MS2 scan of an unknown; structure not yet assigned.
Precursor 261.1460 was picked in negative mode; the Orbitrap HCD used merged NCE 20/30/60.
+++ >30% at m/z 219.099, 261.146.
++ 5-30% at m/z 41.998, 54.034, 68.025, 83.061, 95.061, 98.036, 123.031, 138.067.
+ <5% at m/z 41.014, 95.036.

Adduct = [M-H]-
Formula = C12H18N6O
Smiles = Cc1cc(C(=O)NCc2nncn2C(C)C)n(C)n1
